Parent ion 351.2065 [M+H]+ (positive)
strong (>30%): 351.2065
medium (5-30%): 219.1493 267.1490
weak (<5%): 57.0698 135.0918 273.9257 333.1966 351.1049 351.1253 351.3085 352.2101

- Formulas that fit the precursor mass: C22H26N2O2 (-0.6 ppm), C9H25F3N8O3 (-2.7 ppm), C17H26F4N2O (+3.1 ppm), C17H29F3N2S (-3.2 ppm), C15H23FN8O (+3.8 ppm); 15 CHNOPSFCl formulas within 5 ppm
- Formula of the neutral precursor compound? C22H26N2O2
- Which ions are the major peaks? 267.1490 C17H19N2O+, 219.1493 C13H19N2O+, 57.0698 C4H9+
- Which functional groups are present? amide, benzene ring
- Compound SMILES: Cc1cccc(CC(=O)Nc2ccc3c(c2)N(C(=O)C(C)(C)C)CC3)c1
- Which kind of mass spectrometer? Orbitrap ID-X
- Which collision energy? NCE 20
